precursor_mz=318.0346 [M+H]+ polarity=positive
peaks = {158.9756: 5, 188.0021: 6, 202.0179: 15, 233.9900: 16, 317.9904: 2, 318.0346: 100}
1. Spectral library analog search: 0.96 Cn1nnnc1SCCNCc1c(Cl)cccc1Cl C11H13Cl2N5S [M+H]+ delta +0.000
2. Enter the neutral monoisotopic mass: 317.0276
3. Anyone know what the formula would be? C13H12BrN5
4. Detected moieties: benzene ring; aryl bromide
5. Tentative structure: Cc1nnc2ccc(NCc3ccc(Br)cc3)nn12
6. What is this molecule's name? N-[(4-bromophenyl)methyl]-3-methyl-[1,2,4]triazolo[4,3-b]pyridazin-6-amine
7. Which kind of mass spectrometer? Orbitrap ID-X
8. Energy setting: NCE 20
